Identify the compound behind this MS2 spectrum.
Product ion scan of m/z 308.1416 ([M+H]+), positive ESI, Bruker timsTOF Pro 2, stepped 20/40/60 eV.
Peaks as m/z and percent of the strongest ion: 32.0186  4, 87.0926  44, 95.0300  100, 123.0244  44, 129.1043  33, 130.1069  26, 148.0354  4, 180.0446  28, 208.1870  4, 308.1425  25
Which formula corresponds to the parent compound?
C15H18FN3O3
Elucidated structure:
CN1CCN(C(=O)CNC(=O)c2ccc(F)cc2)CCC1=O
